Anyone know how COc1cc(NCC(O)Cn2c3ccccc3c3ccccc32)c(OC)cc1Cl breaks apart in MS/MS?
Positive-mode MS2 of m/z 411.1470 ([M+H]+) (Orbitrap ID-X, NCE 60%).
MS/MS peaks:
147.068 / 2, 172.016 / 4 "C7H7ClNO2+", 180.081 / 100 "C13H10N+", 185.024 / 10, 191.073 / 4 "C14H9N+", 200.048 / 2 "C9H11ClNO2+", 204.080 / 3 "C15H10N+", 205.089 / 3 "C15H11N+", 206.096 / 12 "C15H12N+", 214.042 / 3
